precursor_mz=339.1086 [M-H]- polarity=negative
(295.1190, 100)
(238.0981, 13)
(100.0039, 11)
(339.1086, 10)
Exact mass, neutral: 340.1172. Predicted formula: C17H16N4O4. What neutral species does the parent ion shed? CO2 (carbon dioxide) to 295.1190. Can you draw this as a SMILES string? O=C(O)CNC(=O)c1c(=O)cc(CCc2ccccc2)n2[nH]cnc12. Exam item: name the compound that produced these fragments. Enarodustat. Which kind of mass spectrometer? Orbitrap ID-X. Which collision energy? 20% (normalized).
